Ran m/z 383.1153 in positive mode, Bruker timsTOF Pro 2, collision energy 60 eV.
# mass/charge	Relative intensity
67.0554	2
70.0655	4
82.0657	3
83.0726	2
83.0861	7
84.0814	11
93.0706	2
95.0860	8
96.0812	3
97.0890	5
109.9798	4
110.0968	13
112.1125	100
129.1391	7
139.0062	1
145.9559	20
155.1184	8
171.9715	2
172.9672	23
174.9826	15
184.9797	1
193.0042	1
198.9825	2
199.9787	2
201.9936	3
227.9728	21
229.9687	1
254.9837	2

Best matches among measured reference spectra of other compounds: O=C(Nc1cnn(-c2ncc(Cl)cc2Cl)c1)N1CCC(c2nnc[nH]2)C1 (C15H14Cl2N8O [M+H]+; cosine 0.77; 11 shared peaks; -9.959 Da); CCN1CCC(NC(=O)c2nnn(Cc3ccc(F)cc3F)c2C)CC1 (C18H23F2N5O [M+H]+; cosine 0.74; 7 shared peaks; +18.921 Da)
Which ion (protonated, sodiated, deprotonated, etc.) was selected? [M+H]+
Neutral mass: 382.1076
Candidate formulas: C16H20Cl2N6O (+1.2 ppm), C19H23FO3S2 (+2.0 ppm), C22H22O2S2 (+5.0 ppm), C16H25ClFO5P (-8.4 ppm); 150 CHNOPSFCl formulas within 10 ppm
Which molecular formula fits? C16H20Cl2N6O
Major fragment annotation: 145.9559 C5H2Cl2N+; 112.1125 C7H14N+; 110.0968 C7H12N+
Indicative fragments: 84.0814 = tetrahydropyridinium (piperidine type)
Can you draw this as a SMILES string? CC1CCCN(C(=O)Nc2cnn(-c3ncc(Cl)cc3Cl)c2)C1CN
What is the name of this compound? 2-(aminomethyl)-N-[1-(3,5-dichloropyridin-2-yl)-1H-pyrazol-4-yl]-3-methylpiperidine-1-carboxamide
